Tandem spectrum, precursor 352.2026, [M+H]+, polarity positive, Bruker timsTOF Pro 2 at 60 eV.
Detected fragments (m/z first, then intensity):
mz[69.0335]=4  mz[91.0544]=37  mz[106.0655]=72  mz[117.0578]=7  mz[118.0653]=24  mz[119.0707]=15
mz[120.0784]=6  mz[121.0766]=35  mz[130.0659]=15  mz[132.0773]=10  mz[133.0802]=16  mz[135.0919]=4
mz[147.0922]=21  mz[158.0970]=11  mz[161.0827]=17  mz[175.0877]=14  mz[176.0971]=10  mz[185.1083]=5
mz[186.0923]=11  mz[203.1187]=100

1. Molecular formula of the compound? C21H25N3O2
2. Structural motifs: amide, lactam, aniline nitrogen, benzene ring
3. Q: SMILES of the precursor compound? CC(Nc1ccc(N2CCCC2=O)cc1)C(=O)N(C)Cc1ccccc1
4. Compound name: N-benzyl-N-methyl-2-{[4-(2-oxopyrrolidin-1-yl)phenyl]amino}propanamide
